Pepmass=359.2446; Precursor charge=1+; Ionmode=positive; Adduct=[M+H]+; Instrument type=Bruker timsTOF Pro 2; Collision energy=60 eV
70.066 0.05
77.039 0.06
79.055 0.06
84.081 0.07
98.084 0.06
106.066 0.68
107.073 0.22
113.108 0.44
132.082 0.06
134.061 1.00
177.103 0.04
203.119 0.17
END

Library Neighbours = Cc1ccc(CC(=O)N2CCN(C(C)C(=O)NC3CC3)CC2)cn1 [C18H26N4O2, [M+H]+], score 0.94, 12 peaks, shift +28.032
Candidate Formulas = C12H32ClFN8O (+0.4 ppm), C20H30N4O2 (+1.2 ppm), C18H35N2O3P (-3.4 ppm), C15H31ClN8 (+3.6 ppm), C17H31F5N2 (-9.5 ppm); 25 CHNOPSFCl formulas within 10 ppm
Formula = C20H30N4O2
Fragments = 203.119 C12H15N2O+; 134.061 C8H8NO+; 113.108 C6H13N2+; 107.073 C7H9N+; 106.066 C7H8N+
Smiles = C1CN(C(=O)Cc2ccc(C)nc2)CCN1C(C)C(=O)NC1CCCC1
